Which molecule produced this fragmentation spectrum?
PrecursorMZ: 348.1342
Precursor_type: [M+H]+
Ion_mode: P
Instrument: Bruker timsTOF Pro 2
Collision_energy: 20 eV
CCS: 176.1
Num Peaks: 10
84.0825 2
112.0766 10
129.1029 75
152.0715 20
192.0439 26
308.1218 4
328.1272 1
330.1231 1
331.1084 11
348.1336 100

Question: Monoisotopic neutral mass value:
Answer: 347.1257
Question: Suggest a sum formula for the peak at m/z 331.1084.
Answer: C15H15F4N2O2+
Question: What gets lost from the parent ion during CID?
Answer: H3N (ammonia) to 331.1084
Question: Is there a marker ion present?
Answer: 84.0825 = tetrahydropyridinium (piperidine type)
Question: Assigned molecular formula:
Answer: C15H17F4N3O2
Question: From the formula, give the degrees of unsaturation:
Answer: 7
Question: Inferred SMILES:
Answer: NC(=O)C1CCCN(C(=O)CNc2ccc(F)c(C(F)(F)F)c2)C1
